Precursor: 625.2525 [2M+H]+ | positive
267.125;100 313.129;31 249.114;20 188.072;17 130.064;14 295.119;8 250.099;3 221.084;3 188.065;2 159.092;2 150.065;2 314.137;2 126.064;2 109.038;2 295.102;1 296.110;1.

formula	C16H16N4O3
groups	carboxylic acid, amide, benzene ring, indole, pyrazole
smiles	Cc1cc(C(=O)NC(Cc2c[nH]c3ccccc23)C(=O)O)n[nH]1
instrument	Bruker timsTOF Pro 2
collision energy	40 eV
ccs	235.4
